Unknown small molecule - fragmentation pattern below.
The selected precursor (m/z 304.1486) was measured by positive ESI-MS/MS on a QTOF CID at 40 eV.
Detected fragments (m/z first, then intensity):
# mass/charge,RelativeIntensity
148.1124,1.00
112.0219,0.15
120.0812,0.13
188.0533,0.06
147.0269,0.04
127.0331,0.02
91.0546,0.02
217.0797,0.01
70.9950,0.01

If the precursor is [M+H]+, then M = 304.1486 - 1.0073 = 303.1413 Da.
Formula: C16H21N3OS, +2.6 ppm, RDBE 8 (one of 29 candidates at 10 ppm).
Fragment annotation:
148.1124 C10H14N+, loss of C6H8N2OS
120.0812 C8H10N+, loss of C8H12N2OS
112.0219 C5H6NS+, loss of C11H16N2O
The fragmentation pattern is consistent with CCN(C)C(C(=O)NCc1csc(C)n1)c1ccccc1, formula C16H21N3OS.
